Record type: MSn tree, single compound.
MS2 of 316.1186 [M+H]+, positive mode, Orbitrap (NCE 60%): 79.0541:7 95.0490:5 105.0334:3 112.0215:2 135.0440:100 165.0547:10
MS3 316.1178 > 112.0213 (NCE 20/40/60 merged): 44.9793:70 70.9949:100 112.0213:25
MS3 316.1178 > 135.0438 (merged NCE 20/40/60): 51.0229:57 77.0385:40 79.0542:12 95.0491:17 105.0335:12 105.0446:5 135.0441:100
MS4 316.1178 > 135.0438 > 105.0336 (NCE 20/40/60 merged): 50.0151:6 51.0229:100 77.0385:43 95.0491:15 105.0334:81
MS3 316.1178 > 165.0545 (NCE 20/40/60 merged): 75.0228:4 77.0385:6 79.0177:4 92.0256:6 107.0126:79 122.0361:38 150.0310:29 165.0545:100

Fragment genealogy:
C17H18NO5+ -(C9H11NO3)-> C8H7O2+ -(CH2O)-> C7H5O+
C17H18NO5+ -(C8H9NO2)-> C9H9O3+
{"formula": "C17H17NO5", "smiles": "COc1cccc(OC)c1C(=O)NCc1ccc2c(c1)OCO2", "name": "N-(1,3-benzodioxol-5-ylmethyl)-2,6-dimethoxybenzamide"}
